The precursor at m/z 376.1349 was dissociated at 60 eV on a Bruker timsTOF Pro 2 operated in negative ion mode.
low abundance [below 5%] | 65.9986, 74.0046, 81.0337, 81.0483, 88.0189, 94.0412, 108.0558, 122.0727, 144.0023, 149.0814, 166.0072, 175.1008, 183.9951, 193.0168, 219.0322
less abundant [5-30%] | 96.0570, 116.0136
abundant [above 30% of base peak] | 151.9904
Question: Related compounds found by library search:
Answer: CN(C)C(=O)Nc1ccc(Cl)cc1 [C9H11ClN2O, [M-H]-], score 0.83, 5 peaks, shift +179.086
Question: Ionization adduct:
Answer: [M-H]-
Question: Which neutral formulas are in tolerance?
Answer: C18H21ClFN5O (+0.8 ppm), C11H20FN9O3S (+7.4 ppm), C17H29Cl2N3S (-9.9 ppm); 100 CHNOPSFCl formulas within 10 ppm
Question: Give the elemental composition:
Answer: C18H21ClFN5O
Question: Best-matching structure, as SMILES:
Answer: O=C(CN1CCCC(c2nncn2C2CC2)C1)Nc1cc(Cl)ccc1F
Question: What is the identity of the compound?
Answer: N-(5-chloro-2-fluorophenyl)-2-[3-(4-cyclopropyl-4H-1,2,4-triazol-3-yl)piperidin-1-yl]acetamide
